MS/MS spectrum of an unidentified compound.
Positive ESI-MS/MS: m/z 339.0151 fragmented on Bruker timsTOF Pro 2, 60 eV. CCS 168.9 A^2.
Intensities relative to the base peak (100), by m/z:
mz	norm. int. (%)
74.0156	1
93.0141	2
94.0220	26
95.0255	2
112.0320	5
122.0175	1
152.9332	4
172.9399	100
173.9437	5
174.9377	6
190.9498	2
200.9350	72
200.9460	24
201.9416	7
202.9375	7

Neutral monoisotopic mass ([M+H]+): 339.0151 - 1.0073 = 338.0078 Da
Elemental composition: C14H12BrFN2O2, +3.6 ppm, RDBE 9.
Taking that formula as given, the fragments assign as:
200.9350 C7H3BrFO+, loss of C7H10N2O
172.9399 C6H3BrF+, loss of C8H10N2O2
152.9332 C6H2Br+, loss of C8H11FN2O2
94.0220 C6H3F+, loss of C8H10BrN2O2
Structure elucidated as COc1ncc(C)cc1NC(=O)c1ccc(F)cc1Br; its formula is C14H12BrFN2O2.
